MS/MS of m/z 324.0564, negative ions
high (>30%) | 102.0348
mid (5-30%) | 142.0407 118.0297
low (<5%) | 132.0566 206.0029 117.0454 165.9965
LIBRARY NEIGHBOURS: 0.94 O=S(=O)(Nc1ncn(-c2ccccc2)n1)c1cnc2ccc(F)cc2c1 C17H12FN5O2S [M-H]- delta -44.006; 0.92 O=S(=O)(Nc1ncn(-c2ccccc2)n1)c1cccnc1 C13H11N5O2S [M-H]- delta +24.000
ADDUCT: [M-H]-
CANDIDATE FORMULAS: C15H11N5O2S (+1.0 ppm), C7H15F3N3O6P (-4.2 ppm), C15H16FNO2S2 (+9.3 ppm); 81 CHNOPSFCl formulas within 10 ppm
FORMULA: C15H11N5O2S
FRAGMENTS: 102.0348 C7H4N-
GROUPS: nitrile; sulfonamide; benzene ring
SMILES: N#Cc1cccc(S(=O)(=O)Nc2ncn(-c3ccccc3)n2)c1
INSTRUMENT: Bruker timsTOF Pro 2
COLLISION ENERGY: 60 eV
CCS: 173.8
